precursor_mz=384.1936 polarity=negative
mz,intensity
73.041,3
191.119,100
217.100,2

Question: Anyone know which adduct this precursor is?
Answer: [M+HCOO]-
Question: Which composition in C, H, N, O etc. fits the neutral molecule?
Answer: C20H25N3O2
Question: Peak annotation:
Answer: 191.119 C11H15N2O-, 73.041 C2H5N2O-
Question: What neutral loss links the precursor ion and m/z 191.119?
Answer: C10H11NO3
Question: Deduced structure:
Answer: c1cc(C)ccc1CNC(=O)NCC(=O)NCCCc1ccccc1
Question: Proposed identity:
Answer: 2-({[(4-methylphenyl)methyl]carbamoyl}amino)-N-(3-phenylpropyl)acetamide
Question: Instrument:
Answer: Bruker timsTOF Pro 2
Question: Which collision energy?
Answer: 40 eV
Question: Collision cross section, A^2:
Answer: 194.9
